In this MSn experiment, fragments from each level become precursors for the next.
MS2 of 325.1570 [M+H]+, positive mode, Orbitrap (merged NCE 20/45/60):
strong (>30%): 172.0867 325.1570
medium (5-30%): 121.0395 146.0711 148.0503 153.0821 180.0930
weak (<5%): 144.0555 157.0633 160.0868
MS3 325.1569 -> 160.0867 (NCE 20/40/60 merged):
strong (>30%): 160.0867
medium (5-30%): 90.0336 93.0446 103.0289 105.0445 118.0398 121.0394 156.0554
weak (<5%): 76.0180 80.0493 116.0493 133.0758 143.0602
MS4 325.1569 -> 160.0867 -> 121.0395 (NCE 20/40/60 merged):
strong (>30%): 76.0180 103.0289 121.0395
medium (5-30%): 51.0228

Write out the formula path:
C17H18FN6+ -(C8H8FN3)-> C9H10N3+
Which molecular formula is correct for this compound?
C17H17FN6
Enter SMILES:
N#Cc1cccc(N2CCN(c3ncnc(C4CC4)c3F)CC2)n1
